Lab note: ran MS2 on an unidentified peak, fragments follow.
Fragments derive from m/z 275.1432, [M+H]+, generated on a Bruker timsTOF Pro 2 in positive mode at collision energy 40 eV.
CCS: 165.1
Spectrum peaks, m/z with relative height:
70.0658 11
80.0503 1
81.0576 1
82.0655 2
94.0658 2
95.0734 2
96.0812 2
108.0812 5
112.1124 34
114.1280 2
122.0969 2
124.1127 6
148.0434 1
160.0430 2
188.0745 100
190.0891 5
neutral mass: 274.1351
precursor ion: C12H23N2O3S+
fragments: 190.0891 C8H16NO2S+; 188.0745 C8H14NO2S+; 124.1127 C8H14N+; 112.1124 C7H14N+; 70.0658 C4H8N+
formula: C12H22N2O3S
rdbe: 3
groups: lactam, tertiary amine
smiles: O=S1(=O)CCN(C2CCCN(C(C)C)C2=O)CC1
